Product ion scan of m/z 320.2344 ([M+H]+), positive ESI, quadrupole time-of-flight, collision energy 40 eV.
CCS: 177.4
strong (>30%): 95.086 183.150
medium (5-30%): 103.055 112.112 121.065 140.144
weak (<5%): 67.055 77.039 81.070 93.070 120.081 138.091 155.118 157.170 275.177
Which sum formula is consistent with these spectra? C18H29N3O2
Give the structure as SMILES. CN(C)CC1(CNC(=O)NC(CO)c2ccccc2)CCCC1
